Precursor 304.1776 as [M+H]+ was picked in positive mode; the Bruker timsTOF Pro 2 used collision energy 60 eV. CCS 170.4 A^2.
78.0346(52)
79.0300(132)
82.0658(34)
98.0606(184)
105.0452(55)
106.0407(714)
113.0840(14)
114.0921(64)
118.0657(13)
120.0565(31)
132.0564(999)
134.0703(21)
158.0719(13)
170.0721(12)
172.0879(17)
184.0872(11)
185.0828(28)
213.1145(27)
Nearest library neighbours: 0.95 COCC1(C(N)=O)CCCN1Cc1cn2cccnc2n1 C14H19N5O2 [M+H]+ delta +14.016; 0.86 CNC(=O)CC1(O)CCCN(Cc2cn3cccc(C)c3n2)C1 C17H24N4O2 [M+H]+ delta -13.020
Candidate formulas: C15H21N5O2 (+2.6 ppm), C15H29NOS2 (+4.2 ppm), C12H25N5O2S (-8.5 ppm); 14 CHNOPSFCl formulas within 10 ppm
What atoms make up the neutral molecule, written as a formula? C15H21N5O2
Precursor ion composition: C15H22N5O2+
Major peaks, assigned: 132.0564 C7H6N3+, 114.0921 C6H12NO+, 98.0606 C5H8NO+
Annotation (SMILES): CNC(=O)C1(COC)CCCN1Cc1cn2cccnc2n1
Name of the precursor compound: 1-({imidazo[1,2-a]pyrimidin-2-yl}methyl)-2-(methoxymethyl)-N-methylpyrrolidine-2-carboxamide
